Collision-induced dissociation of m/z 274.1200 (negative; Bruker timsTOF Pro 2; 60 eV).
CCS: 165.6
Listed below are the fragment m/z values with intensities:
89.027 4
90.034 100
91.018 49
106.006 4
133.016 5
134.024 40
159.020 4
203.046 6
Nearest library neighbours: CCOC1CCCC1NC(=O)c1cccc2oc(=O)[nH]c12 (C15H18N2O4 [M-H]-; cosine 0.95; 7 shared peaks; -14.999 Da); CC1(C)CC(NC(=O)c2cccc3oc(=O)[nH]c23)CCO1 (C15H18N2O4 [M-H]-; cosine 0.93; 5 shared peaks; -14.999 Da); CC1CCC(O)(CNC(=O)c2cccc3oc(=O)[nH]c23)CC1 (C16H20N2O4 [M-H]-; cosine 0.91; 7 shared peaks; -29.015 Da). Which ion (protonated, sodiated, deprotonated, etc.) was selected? [M-H]-. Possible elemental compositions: C14H17N3O3 (+1.0 ppm), C9H17F4N3O2 (+5.8 ppm), C12H16F3N3O (+9.9 ppm); 17 CHNOPSFCl formulas within 10 ppm. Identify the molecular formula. C14H17N3O3. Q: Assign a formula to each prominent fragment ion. 203.046 C10H7N2O3-; 159.020 C8H3N2O2-; 134.024 C7H4NO2-; 133.016 C7H3NO2-; 90.034 C6H4N-. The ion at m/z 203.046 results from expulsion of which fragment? C4H9N. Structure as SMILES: C1CN(C)CCC1NC(=O)c1cccc2oc(=O)[nH]c12.
